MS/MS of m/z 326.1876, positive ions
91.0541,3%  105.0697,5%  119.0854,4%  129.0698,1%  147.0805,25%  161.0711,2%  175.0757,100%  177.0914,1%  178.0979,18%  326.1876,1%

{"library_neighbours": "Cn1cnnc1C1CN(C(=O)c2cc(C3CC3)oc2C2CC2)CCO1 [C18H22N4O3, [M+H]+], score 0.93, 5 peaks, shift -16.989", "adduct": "[M+H]+", "formula": "C19H23N3O2", "precursor_ion": "C19H24N3O2+", "fragments": "178.0979 C9H12N3O+, 175.0757 C11H11O2+, 147.0805 C10H11O+, 119.0854 C9H11+, 105.0697 C8H9+", "smiles": "O=C(c1cc(C2CC2)oc1C1CC1)N1CCCC(c2ccn[nH]2)C1", "instrument": "Orbitrap ID-X", "collision_energy": "NCE 30"}
